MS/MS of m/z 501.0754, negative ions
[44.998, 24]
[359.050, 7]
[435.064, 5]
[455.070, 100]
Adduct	[M+HCOO]-
Formula	C19H20BrF3N4O
Precursor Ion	C20H21BrF3N4O3-
Fragments	455.070 C19H19BrF3N4O-; 435.064 C19H18BrF2N4O-; 359.050 C16H16BrN4O-
Name	5-(4-bromophenyl)-2-(1-piperidinylcarbonyl)-7-(trifluoromethyl)-4,5,6,7-tetrahydropyrazolo[1,5-a]pyrimidine
Smiles	O=C(c1cc2n(n1)C(C(F)(F)F)CC(c1ccc(Br)cc1)N2)N1CCCCC1
Instrument	Orbitrap ID-X
Collision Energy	NCE 20%
